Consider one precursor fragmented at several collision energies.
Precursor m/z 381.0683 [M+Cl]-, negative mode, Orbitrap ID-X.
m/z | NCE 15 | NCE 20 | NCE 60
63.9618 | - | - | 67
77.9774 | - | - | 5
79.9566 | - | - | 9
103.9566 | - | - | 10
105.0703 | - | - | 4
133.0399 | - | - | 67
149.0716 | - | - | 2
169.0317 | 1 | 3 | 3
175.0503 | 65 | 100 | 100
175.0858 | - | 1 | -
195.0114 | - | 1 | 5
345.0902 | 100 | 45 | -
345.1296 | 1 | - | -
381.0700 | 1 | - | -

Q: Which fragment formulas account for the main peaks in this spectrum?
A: 345.0902 C17H17N2O4S-; 133.0399 C7H5N2O-; 103.9566 C2O3S-; 63.9618 O2S-
Q: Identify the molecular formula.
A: C17H18N2O4S
Q: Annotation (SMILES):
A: c1(NC(=O)CS(=O)(=O)Cc2ccccc2)cccc(NC(C)=O)c1
